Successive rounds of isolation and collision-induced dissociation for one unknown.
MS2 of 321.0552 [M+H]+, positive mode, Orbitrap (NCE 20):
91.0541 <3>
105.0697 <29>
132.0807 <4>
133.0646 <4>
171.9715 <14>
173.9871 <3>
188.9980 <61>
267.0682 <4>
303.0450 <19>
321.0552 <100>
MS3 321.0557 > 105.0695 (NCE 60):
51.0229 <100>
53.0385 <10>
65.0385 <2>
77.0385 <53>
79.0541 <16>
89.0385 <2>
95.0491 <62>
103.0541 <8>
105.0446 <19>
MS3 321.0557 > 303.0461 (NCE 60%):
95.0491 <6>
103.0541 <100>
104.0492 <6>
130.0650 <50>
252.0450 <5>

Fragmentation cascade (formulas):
C16H15Cl2N2O+ -(C8H6Cl2N2O)-> C8H9+
C16H15Cl2N2O+ -(H2O)-> C16H13Cl2N2+
{"formula": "C16H14Cl2N2O", "smiles": "O=C(CCc1ccccc1)NN=Cc1cccc(Cl)c1Cl", "name": "N'-(2,3-dichlorobenzylidene)-3-phenylpropanohydrazide"}
